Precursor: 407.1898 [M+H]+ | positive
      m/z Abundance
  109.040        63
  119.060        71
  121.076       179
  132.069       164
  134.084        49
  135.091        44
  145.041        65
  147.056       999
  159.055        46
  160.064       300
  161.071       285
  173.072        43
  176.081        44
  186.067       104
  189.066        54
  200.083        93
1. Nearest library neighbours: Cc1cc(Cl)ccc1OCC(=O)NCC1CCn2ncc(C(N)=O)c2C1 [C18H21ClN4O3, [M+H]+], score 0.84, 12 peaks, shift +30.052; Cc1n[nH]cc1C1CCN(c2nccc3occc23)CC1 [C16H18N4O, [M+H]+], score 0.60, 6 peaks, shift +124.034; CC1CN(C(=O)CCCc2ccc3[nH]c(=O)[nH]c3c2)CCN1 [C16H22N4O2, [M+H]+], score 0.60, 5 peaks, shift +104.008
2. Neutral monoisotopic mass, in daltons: 406.1816
3. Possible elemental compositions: C20H24F2N4O3 (+2.2 ppm), C17H29Cl2FN6 (+2.6 ppm), C12H28F2N6O5S (+3.8 ppm), C19H26N4O6 (-6.7 ppm), C27H28ClF (-9.4 ppm); 128 CHNOPSFCl formulas within 10 ppm
4. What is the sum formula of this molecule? C20H24F2N4O3
5. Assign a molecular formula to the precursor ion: C20H25F2N4O3+
6. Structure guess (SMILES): CC(C)NC(=O)c1cnn2c1CC(CNC(=O)COc1ccc(F)cc1F)CC2
7. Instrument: Bruker timsTOF Pro 2
8. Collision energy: 60 eV
9. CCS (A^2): 199.4
